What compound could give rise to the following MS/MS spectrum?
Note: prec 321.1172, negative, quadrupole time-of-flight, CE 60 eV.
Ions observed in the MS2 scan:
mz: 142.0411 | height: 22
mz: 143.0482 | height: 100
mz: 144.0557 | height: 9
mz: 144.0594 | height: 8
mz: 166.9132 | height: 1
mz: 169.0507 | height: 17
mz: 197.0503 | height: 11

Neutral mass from [M-H]-: 321.1172 + 1.0073 = 322.1245 Da.
Taking C15H16F2N4O2 from the 52 candidates at 10 ppm (+1.1 ppm error, RDBE 9).
Peak-by-peak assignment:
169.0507 C9H5N4-, loss of C6H10F2O2
144.0557 C8H6N3-, loss of C7H9F2NO2
142.0411 C8H4N3-, loss of C7H11F2NO2
Likely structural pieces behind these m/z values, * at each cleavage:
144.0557 *c1cccc(-c2ncn[nH]2)c1
142.0411 *c1cccc(-c2ncn[nH]2)c1
Structure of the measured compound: 4-(difluoromethyl)-1-[3-(1H-1,2,4-triazol-5-yl)benzoyl]piperidin-4-ol, C15H16F2N4O2, O=C(c1cccc(-c2ncn[nH]2)c1)N1CCC(O)(C(F)F)CC1.
